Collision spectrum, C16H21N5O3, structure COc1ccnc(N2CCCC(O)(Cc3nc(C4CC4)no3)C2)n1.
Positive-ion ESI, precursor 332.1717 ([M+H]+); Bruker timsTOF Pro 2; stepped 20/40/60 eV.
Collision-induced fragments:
mz 332.173 intensity 100 (C16H22N5O3+)
mz 204.114 intensity 68 (C11H14N3O+)
mz 314.162 intensity 37 (C16H20N5O2+)
mz 208.109 intensity 22 (C10H14N3O2+)
mz 219.125 intensity 19
mz 109.041 intensity 15 (C5H5N2O+)
mz 138.067 intensity 14 (C6H8N3O+)
mz 126.067 intensity 6 (C5H8N3O+)
CCS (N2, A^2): 175.4
